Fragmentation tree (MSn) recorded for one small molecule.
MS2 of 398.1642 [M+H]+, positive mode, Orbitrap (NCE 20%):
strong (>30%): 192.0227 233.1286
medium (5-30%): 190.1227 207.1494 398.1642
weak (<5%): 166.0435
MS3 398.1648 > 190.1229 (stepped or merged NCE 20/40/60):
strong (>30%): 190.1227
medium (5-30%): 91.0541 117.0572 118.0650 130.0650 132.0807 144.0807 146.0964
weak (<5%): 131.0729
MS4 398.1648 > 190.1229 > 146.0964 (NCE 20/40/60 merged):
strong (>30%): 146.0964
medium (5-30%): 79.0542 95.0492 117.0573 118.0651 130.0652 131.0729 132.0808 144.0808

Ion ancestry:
C20H24N5O2S+ -(C8H8N4OS)-> C12H16NO+ -(C2H4O)-> C10H12N+
FORMULA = C20H23N5O2S
SMILES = CNc1c(C(=O)NCCc2ccccc2N2CCOCC2)sc2nccnc12
